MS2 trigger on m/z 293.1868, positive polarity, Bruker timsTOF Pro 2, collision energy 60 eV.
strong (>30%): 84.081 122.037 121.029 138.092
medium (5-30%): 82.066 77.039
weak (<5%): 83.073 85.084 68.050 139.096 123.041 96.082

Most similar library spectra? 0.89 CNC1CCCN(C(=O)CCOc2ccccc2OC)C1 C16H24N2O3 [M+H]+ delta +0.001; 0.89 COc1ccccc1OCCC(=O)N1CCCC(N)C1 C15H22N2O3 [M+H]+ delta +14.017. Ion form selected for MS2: [M+H]+. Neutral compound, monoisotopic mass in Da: 292.1787. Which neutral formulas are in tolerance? C16H24N2O3 (+2.8 ppm), C14H26F2N2S (+3.6 ppm), C11H25ClN6O (+5.8 ppm), C11H22F2N6O (-9.6 ppm); 14 CHNOPSFCl formulas within 10 ppm. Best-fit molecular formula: C16H24N2O3. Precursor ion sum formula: C16H25N2O3+. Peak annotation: 138.092 C8H12NO+, 122.037 C7H6O2+, 121.029 C7H5O2+, 84.081 C5H10N+, 82.066 C5H8N+. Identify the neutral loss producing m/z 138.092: C8H13NO2. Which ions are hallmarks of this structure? 77.039 = phenyl. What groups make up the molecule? amide; methoxy; secondary amine; benzene ring; pyrrolidine. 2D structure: CNCC1CCCN1C(=O)CCOc1ccccc1OC.
